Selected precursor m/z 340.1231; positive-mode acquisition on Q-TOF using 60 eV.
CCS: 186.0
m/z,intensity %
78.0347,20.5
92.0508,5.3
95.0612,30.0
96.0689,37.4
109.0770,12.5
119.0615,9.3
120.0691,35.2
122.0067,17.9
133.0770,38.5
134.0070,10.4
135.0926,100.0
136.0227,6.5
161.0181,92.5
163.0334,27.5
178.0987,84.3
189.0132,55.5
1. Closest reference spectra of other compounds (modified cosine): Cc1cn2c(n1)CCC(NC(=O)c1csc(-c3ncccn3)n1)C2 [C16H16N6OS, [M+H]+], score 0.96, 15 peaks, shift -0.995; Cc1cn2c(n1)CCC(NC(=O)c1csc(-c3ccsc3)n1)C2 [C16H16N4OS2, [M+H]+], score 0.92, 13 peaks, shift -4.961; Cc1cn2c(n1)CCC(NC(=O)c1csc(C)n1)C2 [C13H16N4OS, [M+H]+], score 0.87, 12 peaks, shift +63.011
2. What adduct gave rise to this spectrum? [M+H]+
3. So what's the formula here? C17H17N5OS
4. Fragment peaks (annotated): 189.0132 C9H5N2OS+, 178.0987 C9H12N3O+, 161.0181 C8H5N2S+, 135.0926 C8H11N2+, 133.0770 C8H9N2+
5. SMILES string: c1(C)cn2c(n1)CCC(NC(=O)c1csc(-c3ccccn3)n1)C2
